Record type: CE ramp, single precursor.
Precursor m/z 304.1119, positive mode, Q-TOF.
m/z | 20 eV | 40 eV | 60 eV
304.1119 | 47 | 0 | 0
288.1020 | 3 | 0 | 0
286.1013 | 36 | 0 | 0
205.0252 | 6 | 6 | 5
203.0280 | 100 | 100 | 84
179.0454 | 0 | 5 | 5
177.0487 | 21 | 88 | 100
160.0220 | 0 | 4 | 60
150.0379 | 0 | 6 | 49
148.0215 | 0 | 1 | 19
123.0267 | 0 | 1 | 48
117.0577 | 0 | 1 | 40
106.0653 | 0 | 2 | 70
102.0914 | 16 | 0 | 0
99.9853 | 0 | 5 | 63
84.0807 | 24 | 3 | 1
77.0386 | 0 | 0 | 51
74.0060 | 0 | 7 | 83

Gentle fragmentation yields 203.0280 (C10H7N2OS+) as the main ion, while stronger fragmentation makes 177.0487 (C9H9N2S+) the main ion.
1. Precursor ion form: [M+H]+
2. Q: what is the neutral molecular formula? C15H17N3O2S
3. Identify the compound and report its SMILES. c1ccccc1-c1cc(NC(=O)NCC(O)C2CC2)sn1
4. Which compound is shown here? 3-(2-cyclopropyl-2-hydroxyethyl)-1-(3-phenyl-1,2-thiazol-5-yl)urea
